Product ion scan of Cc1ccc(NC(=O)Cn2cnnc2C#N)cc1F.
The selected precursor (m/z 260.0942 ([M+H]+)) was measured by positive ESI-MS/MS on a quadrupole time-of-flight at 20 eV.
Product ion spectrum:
strong (>30%): 138.072 166.067 260.095
weak (<5%): 111.061 123.061
Collision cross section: 167.1
